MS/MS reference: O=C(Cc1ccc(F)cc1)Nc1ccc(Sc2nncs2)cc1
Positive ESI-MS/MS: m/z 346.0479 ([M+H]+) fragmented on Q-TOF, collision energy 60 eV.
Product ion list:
- TALL (30-100%): 109.045; 124.022
- MEDIUM (5-30%): 80.050; 83.030; 93.058; 150.025
- SHORT (0-5%): 92.050; 97.011; 118.053; 123.015
CCS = 186.3
